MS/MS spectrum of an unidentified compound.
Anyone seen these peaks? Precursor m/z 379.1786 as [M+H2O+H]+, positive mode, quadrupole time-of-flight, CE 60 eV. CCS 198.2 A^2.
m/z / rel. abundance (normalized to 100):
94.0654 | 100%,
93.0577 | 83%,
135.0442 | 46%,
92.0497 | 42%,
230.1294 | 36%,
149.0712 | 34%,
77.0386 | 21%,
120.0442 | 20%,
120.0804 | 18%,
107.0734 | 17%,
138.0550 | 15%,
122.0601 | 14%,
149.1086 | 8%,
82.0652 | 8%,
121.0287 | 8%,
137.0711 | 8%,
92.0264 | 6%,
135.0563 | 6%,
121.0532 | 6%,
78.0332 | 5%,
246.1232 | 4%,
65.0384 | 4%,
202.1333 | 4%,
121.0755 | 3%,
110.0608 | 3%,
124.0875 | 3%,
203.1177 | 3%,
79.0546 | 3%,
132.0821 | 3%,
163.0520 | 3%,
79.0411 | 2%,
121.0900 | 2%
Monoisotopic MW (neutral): 360.1620. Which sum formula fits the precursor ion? C18H27N4O3S+. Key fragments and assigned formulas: 230.1294 C13H16N3O+, 149.1086 C9H13N2+, 149.0712 C8H9N2O+, 120.0804 C8H10N+, 107.0734 C7H9N+, 94.0654 C6H8N+, 93.0577 C6H7N+, 77.0386 C6H5+. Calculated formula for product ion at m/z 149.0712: C8H9N2O+. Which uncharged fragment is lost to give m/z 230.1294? C5H11NO2S. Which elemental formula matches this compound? C18H24N4O2S. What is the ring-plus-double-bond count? 9. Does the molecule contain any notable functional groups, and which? amide, methoxy, secondary amine, piperidine, thiophene, imidazole. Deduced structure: COc1ccsc1C(=O)N(Cc1nccn1C)C1CC12CCNCC2.
